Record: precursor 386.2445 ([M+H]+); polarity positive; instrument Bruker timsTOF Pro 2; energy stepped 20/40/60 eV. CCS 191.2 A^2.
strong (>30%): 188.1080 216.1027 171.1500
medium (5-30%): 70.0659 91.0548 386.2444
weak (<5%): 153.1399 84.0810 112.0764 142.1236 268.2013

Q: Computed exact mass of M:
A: 385.2365
Q: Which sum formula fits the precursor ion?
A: C22H32N3O3+
Q: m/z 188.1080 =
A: C12H14NO+
Q: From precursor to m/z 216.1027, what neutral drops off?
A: C9H18N2O
Q: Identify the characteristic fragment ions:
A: 91.0548 = benzyl/tropylium; 84.0810 = tetrahydropyridinium (piperidine type); 70.0659 = pyrrolinium (proline/pyrrolidine immonium)
Q: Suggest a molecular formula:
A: C22H31N3O3
Q: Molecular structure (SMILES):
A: CCCNC(=O)C1CCCN(C(=O)C2CCCN2C(=O)Cc2ccccc2)C1
